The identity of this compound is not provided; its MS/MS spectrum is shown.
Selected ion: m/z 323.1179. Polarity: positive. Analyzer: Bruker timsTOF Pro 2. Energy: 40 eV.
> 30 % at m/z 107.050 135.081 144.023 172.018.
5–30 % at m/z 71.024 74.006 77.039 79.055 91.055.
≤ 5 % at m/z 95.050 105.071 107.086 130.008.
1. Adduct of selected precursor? [M+H]+
2. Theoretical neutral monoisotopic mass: 322.1100
3. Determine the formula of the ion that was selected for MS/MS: C14H19N4O3S+
4. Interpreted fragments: 144.023 C4H6N3OS+, 135.081 C9H11O+, 107.050 C7H7O+
5. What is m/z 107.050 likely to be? C7H7O+
6. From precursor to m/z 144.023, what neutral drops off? C10H13NO2
7. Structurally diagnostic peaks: 91.055 = benzyl/tropylium, 77.039 = phenyl
8. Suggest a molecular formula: C14H18N4O3S
9. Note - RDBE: 8
10. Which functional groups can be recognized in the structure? amide; thioether; benzene ring
11. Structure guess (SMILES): S(CC(=O)NCc1cccc(OCC)c1)c1n[nH]c(=O)n1C
